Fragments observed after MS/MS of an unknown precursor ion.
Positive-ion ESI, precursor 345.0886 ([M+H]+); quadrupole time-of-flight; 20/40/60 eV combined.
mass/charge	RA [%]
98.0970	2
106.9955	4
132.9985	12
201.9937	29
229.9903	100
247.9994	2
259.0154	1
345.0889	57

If [M+H]+ is correct, the neutral compound is 345.0886 - 1.0073 = 344.0813 Da.
Mass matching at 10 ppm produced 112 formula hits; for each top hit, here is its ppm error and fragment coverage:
C9H15ClF2N6O4 +0.5 ppm, 100%
C15H15F3N2O2S +2.0 ppm, 100%
C13H12N8O2S +2.7 ppm, 100%
The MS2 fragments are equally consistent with C15H15F3N2O2S and with C13H12N8O2S; C15H15F3N2O2S is the formula (+2.0 ppm, RDBE 8).
Proposed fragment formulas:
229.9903 C9H3F3NOS+, loss of C6H13NO
201.9937 C8H3F3NS+, loss of C7H13NO2
132.9985 C7H3NS+, loss of C8H13F3NO2
Substructures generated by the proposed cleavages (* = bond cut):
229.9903 *C(=O)c1cccc2sc(C(F)(F)F)nc12
201.9937 *c1cccc2sc(C(F)(F)F)nc12
132.9985 *c1nc2c(*)cccc2s1
Record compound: 2-{1-[2-(trifluoromethyl)-1,3-benzothiazole-4-carbonyl]pyrrolidin-3-yl}ethan-1-ol [C15H15F3N2O2S] O=C(c1cccc2sc(C(F)(F)F)nc12)N1CCC(CCO)C1
